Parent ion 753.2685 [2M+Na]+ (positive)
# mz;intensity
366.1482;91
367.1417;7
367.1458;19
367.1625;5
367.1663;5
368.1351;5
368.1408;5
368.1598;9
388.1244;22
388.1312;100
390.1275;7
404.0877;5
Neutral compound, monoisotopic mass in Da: 365.1409
Chemical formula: C17H23N3O4S
Instrument: Bruker timsTOF Pro 2
Collision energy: 40 eV
Collision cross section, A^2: 266.0
